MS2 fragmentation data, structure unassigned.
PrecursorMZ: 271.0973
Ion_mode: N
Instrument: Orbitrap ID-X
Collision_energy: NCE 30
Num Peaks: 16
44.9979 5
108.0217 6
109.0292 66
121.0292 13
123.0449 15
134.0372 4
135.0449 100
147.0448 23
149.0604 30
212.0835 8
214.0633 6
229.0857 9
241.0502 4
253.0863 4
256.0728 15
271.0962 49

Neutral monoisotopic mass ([M-H]-): 271.0973 + 1.0073 = 272.1046 Da
For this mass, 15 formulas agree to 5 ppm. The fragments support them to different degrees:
C16H16O4 -1.0 ppm, 97%
C11H17ClN4O2 +2.1 ppm, 97%
C10H17N4O3P +2.8 ppm, 97%
C9H13FN6O3 +4.6 ppm, 92%
Fragment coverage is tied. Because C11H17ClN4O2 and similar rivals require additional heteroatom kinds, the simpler C16H16O4 is chosen (-1.0 ppm; RDBE 9).
Subformula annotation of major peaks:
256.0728 C15H12O4-, loss of a methyl radical (CH3)
149.0604 C9H9O2-, loss of C7H6O2
147.0448 C9H7O2-, loss of C7H8O2
135.0449 C8H7O2-, loss of C8H8O2
109.0292 C6H5O2-, loss of C10H10O2
The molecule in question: (-)-Vestitol (C16H16O4), SMILES COc1ccc(C2COc3cc(O)ccc3C2)c(O)c1.
Biosynthetic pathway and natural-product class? Shikimates and Phenylpropanoids > Isoflavonoids
